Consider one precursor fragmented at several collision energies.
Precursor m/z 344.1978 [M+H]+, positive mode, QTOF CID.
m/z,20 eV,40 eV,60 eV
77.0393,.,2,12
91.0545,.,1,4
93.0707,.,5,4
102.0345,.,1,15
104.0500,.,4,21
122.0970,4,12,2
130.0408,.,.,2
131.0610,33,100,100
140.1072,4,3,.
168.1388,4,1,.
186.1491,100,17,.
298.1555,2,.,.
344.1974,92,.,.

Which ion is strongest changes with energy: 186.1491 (C10H20NO2+) at the low end, 131.0610 (C8H7N2+) at the high end.
1. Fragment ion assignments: 186.1491 C10H20NO2+, 131.0610 C8H7N2+, 122.0970 C8H12N+, 104.0500 C7H6N+, 102.0345 C7H4N+, 77.0393 C6H5+
2. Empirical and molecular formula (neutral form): C19H25N3O3
3. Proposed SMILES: C1(O)CC(OCC)C12CCN(C(=O)CNc1ccc(C#N)cc1)CC2
